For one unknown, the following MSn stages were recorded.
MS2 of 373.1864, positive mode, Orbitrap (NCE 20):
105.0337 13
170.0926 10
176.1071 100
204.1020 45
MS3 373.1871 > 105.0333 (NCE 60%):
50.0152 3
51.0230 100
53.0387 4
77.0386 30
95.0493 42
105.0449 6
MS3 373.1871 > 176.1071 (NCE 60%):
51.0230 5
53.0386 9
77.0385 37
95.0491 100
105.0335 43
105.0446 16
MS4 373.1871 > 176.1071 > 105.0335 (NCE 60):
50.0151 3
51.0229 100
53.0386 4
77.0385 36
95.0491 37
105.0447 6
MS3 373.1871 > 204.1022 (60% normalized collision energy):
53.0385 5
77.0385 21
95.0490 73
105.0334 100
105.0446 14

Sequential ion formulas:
C19H25N4O4+ -(C12H20N4O3)-> C7H5O+
C19H25N4O4+ -(C8H11N3O3)-> C11H14NO+ -(C4H9N)-> C7H5O+
C19H25N4O4+ -(C7H11N3O2)-> C12H14NO2+
- Which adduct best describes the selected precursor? [M+H]+
- Which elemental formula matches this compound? C19H24N4O4
- Assigned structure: CC(C)C(NC(=O)c1ccccc1)C(=O)NCc1cc(=O)n(C)c(=O)n1C
